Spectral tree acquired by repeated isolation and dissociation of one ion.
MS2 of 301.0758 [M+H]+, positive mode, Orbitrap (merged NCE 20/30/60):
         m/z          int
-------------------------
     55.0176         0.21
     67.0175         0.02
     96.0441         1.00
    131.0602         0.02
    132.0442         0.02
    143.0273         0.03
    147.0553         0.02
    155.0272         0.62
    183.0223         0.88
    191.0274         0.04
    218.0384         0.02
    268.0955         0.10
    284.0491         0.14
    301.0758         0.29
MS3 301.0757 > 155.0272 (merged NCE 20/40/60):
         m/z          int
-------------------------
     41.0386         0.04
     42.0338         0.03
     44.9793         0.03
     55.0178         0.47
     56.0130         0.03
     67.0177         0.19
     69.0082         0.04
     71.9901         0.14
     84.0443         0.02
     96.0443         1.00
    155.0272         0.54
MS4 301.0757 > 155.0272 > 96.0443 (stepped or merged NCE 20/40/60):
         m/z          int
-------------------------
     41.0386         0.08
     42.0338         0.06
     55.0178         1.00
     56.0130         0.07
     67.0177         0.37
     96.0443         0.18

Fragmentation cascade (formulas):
C14H13N4O2S+ -(C8H6N2O)-> C6H7N2OS+ -(CHNS)-> C5H6NO+
Q: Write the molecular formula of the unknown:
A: C14H12N4O2S
Q: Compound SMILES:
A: Cc1cc(=O)nc(SCC(=O)Nc2ccccc2C#N)[nH]1
